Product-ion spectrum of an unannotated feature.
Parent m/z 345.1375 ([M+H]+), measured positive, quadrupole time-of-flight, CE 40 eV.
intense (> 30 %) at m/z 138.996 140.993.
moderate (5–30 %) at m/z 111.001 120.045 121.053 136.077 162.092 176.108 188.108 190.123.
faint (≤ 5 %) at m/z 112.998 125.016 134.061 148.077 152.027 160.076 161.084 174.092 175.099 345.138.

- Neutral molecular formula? C19H21ClN2O2
- Output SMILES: COc1ccccc1N1CCC(CNC(=O)c2ccccc2Cl)C1
